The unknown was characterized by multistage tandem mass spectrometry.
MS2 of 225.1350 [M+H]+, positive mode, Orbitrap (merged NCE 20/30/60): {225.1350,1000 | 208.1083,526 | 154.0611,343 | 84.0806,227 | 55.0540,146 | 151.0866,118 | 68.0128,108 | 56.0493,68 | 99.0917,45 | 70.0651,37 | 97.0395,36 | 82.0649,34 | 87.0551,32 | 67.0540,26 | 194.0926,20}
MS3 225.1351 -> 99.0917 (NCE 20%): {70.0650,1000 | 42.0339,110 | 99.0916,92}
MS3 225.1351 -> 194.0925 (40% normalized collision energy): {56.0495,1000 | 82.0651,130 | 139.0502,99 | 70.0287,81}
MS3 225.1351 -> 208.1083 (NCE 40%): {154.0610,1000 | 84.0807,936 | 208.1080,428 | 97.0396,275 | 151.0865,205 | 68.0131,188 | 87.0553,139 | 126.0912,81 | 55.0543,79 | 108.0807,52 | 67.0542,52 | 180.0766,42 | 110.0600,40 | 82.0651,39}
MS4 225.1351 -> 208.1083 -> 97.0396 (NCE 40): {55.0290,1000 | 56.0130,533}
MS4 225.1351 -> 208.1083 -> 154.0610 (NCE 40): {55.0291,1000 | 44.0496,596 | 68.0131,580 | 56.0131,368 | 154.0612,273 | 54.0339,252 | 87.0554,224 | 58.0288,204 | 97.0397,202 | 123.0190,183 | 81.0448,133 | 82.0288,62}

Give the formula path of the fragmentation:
C10H17N4O2+ -(C5H6N2O2)-> C5H11N2+
C10H17N4O2+ -(CH5N)-> C9H12N3O2+
C10H17N4O2+ -(H3N)-> C10H14N3O2+ -(C6H9NO)-> C4H5N2O+
C10H17N4O2+ -(H3N)-> C10H14N3O2+ -(C4H6)-> C6H8N3O2+
Best-fit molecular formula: C10H16N4O2. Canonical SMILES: c1(N2CCC(N)CC2)cc(=O)n(C)c(=O)[nH]1.
